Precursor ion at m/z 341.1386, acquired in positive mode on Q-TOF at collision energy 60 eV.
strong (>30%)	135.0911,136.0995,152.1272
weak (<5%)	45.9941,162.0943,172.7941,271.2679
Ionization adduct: [M+K]+. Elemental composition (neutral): C16H22N4O2. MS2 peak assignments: 136.0995 C8H12N2+; 135.0911 C8H11N2+. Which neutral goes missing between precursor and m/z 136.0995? C8H10KN2O2. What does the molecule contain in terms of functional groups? amide, tertiary amine, piperidine, furan, imidazole. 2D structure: CN1CCCC(CNC(=O)c2ccoc2)C1c1cncn1C.
